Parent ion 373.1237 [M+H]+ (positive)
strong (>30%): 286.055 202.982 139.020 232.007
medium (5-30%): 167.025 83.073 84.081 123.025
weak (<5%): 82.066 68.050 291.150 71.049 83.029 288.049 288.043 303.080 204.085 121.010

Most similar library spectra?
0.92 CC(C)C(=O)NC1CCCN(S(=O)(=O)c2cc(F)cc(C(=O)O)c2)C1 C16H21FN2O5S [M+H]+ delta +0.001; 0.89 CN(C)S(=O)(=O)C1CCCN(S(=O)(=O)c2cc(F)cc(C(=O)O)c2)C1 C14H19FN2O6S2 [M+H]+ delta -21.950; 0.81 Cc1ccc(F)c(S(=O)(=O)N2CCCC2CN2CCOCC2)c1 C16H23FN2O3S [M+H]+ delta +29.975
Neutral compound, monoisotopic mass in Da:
372.1155
Elemental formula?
C16H21FN2O5S
Precursor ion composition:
C16H22FN2O5S+
Fragment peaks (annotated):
286.055 C12H13FNO4S+; 232.007 C8H7FNO4S+; 202.982 C7H4FO4S+; 139.020 C7H4FO2+; 123.025 C7H4FO+; 84.081 C5H10N+; 83.073 C5H9N+
Propose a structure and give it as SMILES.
CC(C)C(=O)NC1CCCN(S(=O)(=O)c2ccc(C(=O)O)c(F)c2)C1
Instrument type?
Bruker timsTOF Pro 2
Energy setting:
40 eV
CCS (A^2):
186.6
